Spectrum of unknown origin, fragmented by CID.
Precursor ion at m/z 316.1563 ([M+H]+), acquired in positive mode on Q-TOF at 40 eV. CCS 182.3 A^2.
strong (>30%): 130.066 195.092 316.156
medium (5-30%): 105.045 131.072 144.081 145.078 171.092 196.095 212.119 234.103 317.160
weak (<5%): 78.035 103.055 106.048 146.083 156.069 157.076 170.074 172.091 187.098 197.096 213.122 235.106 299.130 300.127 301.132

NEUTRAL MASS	315.1484
PRECURSOR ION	C19H18N5+
FRAGMENTS	146.083 C9H10N2+; 145.078 C9H9N2+; 130.066 C9H8N+
FORMULA	C19H17N5
RDBE	14
GROUPS	aniline nitrogen, benzene ring, pyridine, indole, pyrimidine
SMILES	Cc1cc(Nc2ccc3[nH]c(C)cc3c2)nc(-c2ccccn2)n1
